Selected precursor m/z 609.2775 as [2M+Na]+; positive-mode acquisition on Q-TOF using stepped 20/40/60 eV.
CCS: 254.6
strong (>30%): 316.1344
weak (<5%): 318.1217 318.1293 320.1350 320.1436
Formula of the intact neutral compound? C16H23NO2S.
